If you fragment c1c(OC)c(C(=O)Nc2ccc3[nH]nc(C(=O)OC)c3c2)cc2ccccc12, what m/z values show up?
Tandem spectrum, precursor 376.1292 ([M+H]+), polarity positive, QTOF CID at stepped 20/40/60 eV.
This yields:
m/z;intensity %;label
114.047;2;C9H6+
127.055;46;C10H7+
129.070;9;C10H9+
142.042;15;C8H4N3+
155.052;5;
161.035;3;C8H5N2O2+
170.037;13;C9H4N3O+
185.060;100;C12H9O2+
186.031;3;C9H4N3O2+
312.076;3;C19H10N3O2+
329.080;9;
344.104;86;C20H14N3O3+
376.130;16;C21H18N3O4+
Collision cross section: 195.3
